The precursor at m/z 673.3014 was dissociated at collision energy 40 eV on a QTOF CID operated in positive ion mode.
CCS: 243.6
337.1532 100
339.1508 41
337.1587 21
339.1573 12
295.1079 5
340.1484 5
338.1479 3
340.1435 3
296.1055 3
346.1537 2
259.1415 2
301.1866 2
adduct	[2M+H]+
neutral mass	336.1465
formula	C15H21ClN6O
fragments	337.1532 C15H22ClN6O+
